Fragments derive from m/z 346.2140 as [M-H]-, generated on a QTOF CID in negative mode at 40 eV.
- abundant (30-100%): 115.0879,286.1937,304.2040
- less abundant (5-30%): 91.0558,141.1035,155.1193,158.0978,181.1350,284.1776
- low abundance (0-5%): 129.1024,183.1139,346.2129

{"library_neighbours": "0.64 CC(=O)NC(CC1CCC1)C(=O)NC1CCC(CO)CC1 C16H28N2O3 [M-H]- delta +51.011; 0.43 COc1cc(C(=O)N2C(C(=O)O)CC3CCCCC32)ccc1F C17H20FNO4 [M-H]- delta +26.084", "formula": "C19H29N3O3", "precursor_ion": "C19H28N3O3-", "rdbe": "7", "groups": "amide, alcohol, tertiary amine, benzene ring, pyrrolidine", "smiles": "CC(C)C(NC(C)=O)C(=O)NCC1CC(O)CN1Cc1ccccc1"}
